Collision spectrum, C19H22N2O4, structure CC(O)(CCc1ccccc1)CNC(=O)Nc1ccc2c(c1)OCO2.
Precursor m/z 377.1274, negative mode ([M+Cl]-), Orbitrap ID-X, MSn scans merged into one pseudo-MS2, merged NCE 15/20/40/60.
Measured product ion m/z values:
mz <- c(41.9983, 204.1022, 341.1504, 377.1272)
i <- c(10, 7, 9, 100)
annotation <- c("CNO-", "C12H14NO2-", "C19H21N2O4-", NA)
